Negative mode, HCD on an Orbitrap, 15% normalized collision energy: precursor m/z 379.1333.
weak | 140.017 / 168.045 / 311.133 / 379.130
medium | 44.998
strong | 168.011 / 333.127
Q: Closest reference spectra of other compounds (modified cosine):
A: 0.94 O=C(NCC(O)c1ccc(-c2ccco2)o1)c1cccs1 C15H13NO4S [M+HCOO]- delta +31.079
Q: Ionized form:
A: [M+HCOO]-
Q: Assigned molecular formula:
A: C17H22N2O3S
Q: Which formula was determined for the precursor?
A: C18H23N2O5S-
Q: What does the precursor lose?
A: CH2O2 (formic acid from the adduct) to 333.127
Q: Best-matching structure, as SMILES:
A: CCCCOc1ccc(NC(=O)NCC(O)c2cccs2)cc1
